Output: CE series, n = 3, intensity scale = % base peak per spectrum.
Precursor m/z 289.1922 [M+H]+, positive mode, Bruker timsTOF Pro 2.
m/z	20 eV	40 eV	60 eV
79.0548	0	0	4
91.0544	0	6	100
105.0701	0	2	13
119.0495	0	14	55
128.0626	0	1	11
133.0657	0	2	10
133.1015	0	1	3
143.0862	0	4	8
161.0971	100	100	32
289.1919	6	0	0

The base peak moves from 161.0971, C11H13O+, at the lowest energy to 91.0544, C7H7+, at the highest.
formula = C17H24N2O2
smiles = CC1(C)Cc2cc(CN3CCC(C(N)=O)CC3)ccc2O1
name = 1-[(2,2-dimethyl-2,3-dihydro-1-benzofuran-5-yl)methyl]piperidine-4-carboxamide
